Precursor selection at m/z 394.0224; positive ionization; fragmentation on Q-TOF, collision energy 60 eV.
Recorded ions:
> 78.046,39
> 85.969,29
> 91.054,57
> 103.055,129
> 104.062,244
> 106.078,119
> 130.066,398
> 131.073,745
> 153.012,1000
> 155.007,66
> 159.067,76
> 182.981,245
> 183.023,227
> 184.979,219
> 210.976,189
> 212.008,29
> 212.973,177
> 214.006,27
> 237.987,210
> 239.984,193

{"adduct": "[M+H]+", "neutral_mass": "393.0147", "precursor_ion": "C16H17BrN3O2S+", "fragments": "182.981 C8H8Br+; 153.012 C6H5N2OS+; 131.073 C9H9N+; 130.066 C9H8N+; 104.062 C8H8+", "diagnostic_ions": "91.054 = benzyl/tropylium", "formula": "C16H16BrN3O2S", "rdbe": "10", "groups": "urea; benzene ring; thiazole; aryl bromide", "smiles": "Cc1ccc2c(c1Br)CN(C(=O)Nc1nc3c(s1)COCC3)C2"}
